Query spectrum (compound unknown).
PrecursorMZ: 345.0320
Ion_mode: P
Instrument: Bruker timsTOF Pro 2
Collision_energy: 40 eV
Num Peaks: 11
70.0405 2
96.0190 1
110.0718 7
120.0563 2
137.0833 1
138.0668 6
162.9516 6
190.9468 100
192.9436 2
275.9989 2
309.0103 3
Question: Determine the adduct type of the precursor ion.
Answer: [M+H]+
Question: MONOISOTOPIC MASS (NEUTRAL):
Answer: 344.0243
Question: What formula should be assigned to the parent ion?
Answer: C13H12Cl2FN4O2+
Question: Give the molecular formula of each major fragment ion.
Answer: 309.0103 C13H8Cl2FN4+; 190.9468 C7H2Cl2FO+; 162.9516 C6H2Cl2F+; 110.0718 C5H8N3+
Question: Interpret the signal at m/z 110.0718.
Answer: C5H8N3+
Question: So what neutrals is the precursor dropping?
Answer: H4O2 (two waters) to 309.0103
Question: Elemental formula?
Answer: C13H11Cl2FN4O2
Question: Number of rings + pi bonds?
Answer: 9
Question: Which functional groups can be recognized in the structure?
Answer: amide, benzene ring, aryl fluoride, aryl chloride
Question: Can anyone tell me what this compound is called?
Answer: 3,5-dichloro-2-fluoro-N-[(2R,3S)-2-(1H-1,2,4-triazol-5-yl)oxolan-3-yl]benzamide
Question: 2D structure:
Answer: C1(NC(=O)c2cc(Cl)cc(Cl)c2F)CCOC1c1ncn[nH]1
